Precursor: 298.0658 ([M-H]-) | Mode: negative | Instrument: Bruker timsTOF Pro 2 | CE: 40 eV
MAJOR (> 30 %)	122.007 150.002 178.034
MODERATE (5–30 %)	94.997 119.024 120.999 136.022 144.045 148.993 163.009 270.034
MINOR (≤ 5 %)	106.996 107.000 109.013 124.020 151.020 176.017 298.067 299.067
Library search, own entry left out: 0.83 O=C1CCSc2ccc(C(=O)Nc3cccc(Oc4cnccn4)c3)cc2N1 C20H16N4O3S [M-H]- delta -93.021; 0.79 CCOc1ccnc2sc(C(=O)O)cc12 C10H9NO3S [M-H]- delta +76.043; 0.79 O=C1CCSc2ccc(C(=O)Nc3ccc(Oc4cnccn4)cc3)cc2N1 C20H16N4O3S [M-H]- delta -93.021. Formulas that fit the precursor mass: C15H13N3O2S (+0.8 ppm), C10H16F2NO5P (-1.1 ppm), C7H14F5N3O2S (+1.3 ppm), C12H17ClF3NS (+2.8 ppm), C9H15ClF5NO2 (+6.4 ppm); 48 CHNOPSFCl formulas within 10 ppm. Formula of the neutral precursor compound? C15H13N3O2S. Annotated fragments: 270.034 C13H8N3O2S-, 178.034 C9H8NOS-, 163.009 C8H5NOS-, 150.002 C7H4NOS-, 148.993 C7H3NOS-, 122.007 C6H4NS-, 120.999 C6H3NS-, 119.024 C6H3N2O-. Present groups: amide; lactam; thioether; benzene ring; pyridine. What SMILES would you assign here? C1(=O)CCSc2ccc(C(=O)Nc3cccnc3)cc2N1.
